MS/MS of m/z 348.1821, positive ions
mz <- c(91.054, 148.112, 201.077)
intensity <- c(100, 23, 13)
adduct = [M+H]+
candidate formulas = C20H21N5O (+0.6 ppm), C20H29NS2 (+2.0 ppm), C13H27F2NO7 (-2.1 ppm), C9H24ClF2N9O (-3.5 ppm), C11H27ClFN5O4 (+3.6 ppm); 20 CHNOPSFCl formulas within 5 ppm
formula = C20H21N5O
smiles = O=C(NCc1ccnc(-n2cccn2)c1)N(Cc1ccccc1)C1CC1
instrument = Orbitrap ID-X
collision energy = NCE 30%
